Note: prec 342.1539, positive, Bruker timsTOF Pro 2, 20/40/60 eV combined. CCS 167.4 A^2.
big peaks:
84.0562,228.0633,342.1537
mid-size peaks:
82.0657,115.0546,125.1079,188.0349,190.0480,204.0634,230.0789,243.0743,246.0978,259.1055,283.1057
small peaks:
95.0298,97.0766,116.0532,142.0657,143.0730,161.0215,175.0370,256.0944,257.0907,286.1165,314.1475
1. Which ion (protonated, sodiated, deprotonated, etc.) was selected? [M+H]+
2. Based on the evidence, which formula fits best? C15H18F3N5O
3. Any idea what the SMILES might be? Cn1nncc1CNC1CCN(c2cccc(OC(F)(F)F)c2)C1
